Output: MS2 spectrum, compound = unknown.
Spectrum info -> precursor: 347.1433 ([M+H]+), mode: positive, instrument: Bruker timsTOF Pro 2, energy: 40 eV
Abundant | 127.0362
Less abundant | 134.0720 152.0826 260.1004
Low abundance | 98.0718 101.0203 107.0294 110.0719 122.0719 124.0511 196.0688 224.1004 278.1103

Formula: C16H16F2N6O. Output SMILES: Cc1cnn(Cc2cc(F)ccc2F)c1NC(=O)CCn1cncn1.
